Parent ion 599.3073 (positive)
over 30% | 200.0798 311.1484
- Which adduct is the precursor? [2M+Na]+
- What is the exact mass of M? 288.1586
- Which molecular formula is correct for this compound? C15H20N4O2
- Identify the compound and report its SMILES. O=C(Nc1ncccc1OCCCC#N)NC1(C)CCC1
- MS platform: Bruker timsTOF Pro 2
- Which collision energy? 40 eV
- Collision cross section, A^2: 247.0
